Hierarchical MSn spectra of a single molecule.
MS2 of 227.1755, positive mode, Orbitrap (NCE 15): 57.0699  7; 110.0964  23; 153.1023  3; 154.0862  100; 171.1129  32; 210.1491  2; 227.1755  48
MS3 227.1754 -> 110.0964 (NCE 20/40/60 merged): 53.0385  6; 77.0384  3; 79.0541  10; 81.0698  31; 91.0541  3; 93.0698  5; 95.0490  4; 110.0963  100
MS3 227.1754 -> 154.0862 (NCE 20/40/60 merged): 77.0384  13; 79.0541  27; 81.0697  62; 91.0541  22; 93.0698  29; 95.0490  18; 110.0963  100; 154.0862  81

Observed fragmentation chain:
C12H23N2O2+ -(C5H11NO2)-> C7H12N+
C12H23N2O2+ -(C4H11N)-> C8H12NO2+
{"adduct": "[M+H]+", "formula": "C12H22N2O2", "smiles": "CC(C)(C)OC(=O)N1CC2CC(N)CC2C1"}
